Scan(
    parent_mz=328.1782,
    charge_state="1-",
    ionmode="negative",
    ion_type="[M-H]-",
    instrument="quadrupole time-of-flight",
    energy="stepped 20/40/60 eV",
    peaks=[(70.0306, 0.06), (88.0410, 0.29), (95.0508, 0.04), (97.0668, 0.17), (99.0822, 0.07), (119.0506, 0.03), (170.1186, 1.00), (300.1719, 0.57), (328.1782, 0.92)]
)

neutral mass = 329.1852
precursor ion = C17H22N5O2-
fragments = 170.1186 C9H16NO2-; 99.0822 C6H11O-; 97.0668 C6H9O-; 88.0410 C3H6NO2-; 70.0306 C3H4NO-
formula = C17H23N5O2
rdbe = 9
groups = amide; benzene ring
smiles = CC(OC1CCCCC1)C(=O)NCc1ccc(-c2nnn[nH]2)cc1
